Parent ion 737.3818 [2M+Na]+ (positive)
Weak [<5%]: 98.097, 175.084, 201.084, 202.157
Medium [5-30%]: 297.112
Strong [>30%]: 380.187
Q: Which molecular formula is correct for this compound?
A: C19H24FN5O
Q: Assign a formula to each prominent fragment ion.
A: 297.112 C14H15FN4NaO+
Q: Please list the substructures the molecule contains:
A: amide; secondary amine; benzene ring; piperidine; pyrrolidine; aryl fluoride
Q: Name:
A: 4-{4-[2-(3-fluorophenyl)-3-methylpyrrolidine-1-carbonyl]-1H-1,2,3-triazol-1-yl}piperidine
Q: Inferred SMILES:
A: Fc1cccc(C2C(C)CCN2C(=O)c2cn(C3CCNCC3)nn2)c1
Q: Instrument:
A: Bruker timsTOF Pro 2
Q: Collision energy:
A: 60 eV
Q: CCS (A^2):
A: 282.8
